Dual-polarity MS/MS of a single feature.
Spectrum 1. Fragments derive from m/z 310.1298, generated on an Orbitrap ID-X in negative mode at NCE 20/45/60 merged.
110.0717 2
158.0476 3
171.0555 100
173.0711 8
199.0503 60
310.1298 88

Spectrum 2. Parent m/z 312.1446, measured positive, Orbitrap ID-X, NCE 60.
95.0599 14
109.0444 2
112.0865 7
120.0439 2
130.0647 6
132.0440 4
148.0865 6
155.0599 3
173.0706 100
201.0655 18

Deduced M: 311.1371 from 310.1298 as [M-H]-, 311.1373 from 312.1446 as [M+H]+.
Which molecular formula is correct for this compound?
C16H17N5O2
What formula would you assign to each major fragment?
from the [M+H]+ precursor, 201.0655 C11H9N2O2+, 173.0706 C10H9N2O+, 148.0865 C8H10N3+, 112.0865 C5H10N3+, 95.0599 C5H7N2+
Propose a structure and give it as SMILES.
Cc1n[nH]c(C)c1NC(=O)CCc1nc(=O)c2ccccc2[nH]1
